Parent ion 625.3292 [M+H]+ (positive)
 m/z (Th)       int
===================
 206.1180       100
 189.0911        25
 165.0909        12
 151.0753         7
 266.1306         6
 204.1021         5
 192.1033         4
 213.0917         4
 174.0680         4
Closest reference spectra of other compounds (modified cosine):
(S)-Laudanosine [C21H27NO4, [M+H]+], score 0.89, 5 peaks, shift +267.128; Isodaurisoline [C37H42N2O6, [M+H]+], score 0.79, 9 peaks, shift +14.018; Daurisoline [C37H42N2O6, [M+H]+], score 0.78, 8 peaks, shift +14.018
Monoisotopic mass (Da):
624.3199
Formulas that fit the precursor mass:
C26H53ClF3N4O3PS (+0.4 ppm), C29H47F3N2O9 (-2.3 ppm), C38H44N2O6 (+3.2 ppm), C30H48N4O8S (+4.2 ppm); 256 CHNOPSFCl formulas within 5 ppm
Which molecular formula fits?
C38H44N2O6
Write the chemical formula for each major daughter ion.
266.1306 C18H18O2+; 206.1180 C12H16NO2+; 189.0911 C12H13O2+; 165.0909 C10H13O2+; 151.0753 C9H11O2+
Which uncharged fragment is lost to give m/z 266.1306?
C20H27N2O4
Assign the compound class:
Isoquinolines and derivatives / Benzylisoquinolines
Which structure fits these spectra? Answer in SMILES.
COc1cc2c(cc1OC)C(Cc1ccc(Oc3cc(CC4c5cc(OC)c(OC)cc5CCN4C)ccc3O)cc1)N(C)CC2
So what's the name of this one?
Dauricine
Common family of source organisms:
Menispermaceae
MS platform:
Orbitrap ID-X
Energy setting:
45% (normalized)
